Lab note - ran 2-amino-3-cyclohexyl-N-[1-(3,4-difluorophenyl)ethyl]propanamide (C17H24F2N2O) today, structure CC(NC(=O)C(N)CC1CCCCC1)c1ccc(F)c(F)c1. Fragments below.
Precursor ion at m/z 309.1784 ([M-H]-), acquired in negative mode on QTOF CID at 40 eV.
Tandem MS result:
**FAINT, <5%** 309.1819 152.0337 93.0180
**MODERATE, 5-30%** 93.0133
**INTENSE, >30%** 113.0218
